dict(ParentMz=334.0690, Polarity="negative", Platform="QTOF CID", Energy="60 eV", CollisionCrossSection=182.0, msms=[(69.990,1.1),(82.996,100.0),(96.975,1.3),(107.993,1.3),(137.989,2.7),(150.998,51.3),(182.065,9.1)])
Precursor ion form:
[M-H]-
Which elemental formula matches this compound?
C15H17N3O2S2
Please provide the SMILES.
CC1CCCN1C(=O)Cc1csc(NC(=O)c2cccs2)n1
Compound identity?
N-{4-[2-(2-methylpyrrolidin-1-yl)-2-oxoethyl]-1,3-thiazol-2-yl}thiophene-2-carboxamide
